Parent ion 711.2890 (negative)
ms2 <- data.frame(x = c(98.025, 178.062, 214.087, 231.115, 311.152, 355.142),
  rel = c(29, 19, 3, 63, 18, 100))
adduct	[2M-H]-
neutral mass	356.1485
formula	C18H20N4O4
smiles	CCc1ccc(N2CC(C(=O)Nc3ccn(CC(=O)O)n3)CC2=O)cc1
instrument	Bruker timsTOF Pro 2
collision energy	40 eV
ccs	266.1
